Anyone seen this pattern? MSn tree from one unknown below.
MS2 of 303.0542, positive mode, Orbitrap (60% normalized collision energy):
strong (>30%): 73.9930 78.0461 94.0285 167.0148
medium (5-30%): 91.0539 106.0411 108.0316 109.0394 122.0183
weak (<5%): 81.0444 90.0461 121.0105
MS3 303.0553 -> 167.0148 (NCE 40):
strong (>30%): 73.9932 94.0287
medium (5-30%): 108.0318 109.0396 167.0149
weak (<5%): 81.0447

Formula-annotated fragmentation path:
C13H11N4O3S+ -(C7H6NO2)-> C6H5N3OS+
Adduct: [M+H]+
Formula: C13H10N4O3S
Smiles: O=[N+]([O-])c1ccc(CSc2n[nH]c(-c3ccco3)n2)cc1
